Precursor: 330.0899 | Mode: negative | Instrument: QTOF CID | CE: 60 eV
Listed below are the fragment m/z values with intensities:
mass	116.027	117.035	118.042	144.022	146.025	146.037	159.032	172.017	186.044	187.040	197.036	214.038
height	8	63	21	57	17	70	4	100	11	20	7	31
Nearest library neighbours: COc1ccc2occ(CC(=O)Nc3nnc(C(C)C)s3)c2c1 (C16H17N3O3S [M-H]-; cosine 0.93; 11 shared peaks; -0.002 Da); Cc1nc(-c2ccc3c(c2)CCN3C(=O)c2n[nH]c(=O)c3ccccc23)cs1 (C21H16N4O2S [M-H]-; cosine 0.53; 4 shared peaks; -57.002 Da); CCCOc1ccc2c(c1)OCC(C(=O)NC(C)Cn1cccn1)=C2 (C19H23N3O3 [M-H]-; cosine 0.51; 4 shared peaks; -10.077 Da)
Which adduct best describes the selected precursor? [M-H]-
From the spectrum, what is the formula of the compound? C16H17N3O3S
What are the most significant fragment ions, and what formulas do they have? 187.040 C11H7O3-, 159.032 C9H5NO2-, 117.035 C8H5O-
Which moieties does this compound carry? amide; methoxy; benzene ring; furan
Structure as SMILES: CCCc1nnc(NC(=O)Cc2coc3ccc(OC)cc23)s1
